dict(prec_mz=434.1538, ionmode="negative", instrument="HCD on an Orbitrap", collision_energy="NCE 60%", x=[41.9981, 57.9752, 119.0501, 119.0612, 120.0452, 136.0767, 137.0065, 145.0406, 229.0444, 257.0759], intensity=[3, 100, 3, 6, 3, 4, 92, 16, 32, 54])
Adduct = [M-H]-
Neutral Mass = 435.1617
Formula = C24H25N3O3S
Fragments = 257.0759 C14H13N2OS-; 229.0444 C12H9N2OS-; 136.0767 C8H10NO-; 120.0452 C7H6NO-
Smiles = COc1ccccc1CCNC(=O)C1CCCc2sc(NC(=O)c3ccccc3)nc21
